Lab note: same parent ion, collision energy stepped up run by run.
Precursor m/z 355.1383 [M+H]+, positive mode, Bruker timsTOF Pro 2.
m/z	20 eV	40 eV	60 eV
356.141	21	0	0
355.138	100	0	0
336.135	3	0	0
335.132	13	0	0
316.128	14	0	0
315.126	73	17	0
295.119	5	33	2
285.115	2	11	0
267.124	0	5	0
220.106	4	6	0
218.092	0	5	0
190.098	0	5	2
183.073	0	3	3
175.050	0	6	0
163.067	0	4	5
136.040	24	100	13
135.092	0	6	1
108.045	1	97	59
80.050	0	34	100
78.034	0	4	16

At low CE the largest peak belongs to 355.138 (C16H18F3N4O2+); by high CE, 80.050 (C5H6N+) is largest.
Label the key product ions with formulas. 335.132 C16H17F2N4O2+, 315.126 C16H16FN4O2+, 295.119 C16H15N4O2+, 285.115 C15H14FN4O+, 136.040 C7H6NO2+, 108.045 C6H6NO+, 80.050 C5H6N+, 78.034 C5H4N+. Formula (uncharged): C16H17F3N4O2. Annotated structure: c1(C(F)(F)F)cn2c(n1)CCC(CNC(=O)Cn1ccccc1=O)C2.
